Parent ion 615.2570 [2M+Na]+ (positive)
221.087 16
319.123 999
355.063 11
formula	C15H18F2N2O2
smiles	CN(CCC(=O)NC1CC1)C(=O)Cc1cccc(F)c1F
instrument	Bruker timsTOF Pro 2
collision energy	40 eV
ccs	229.1
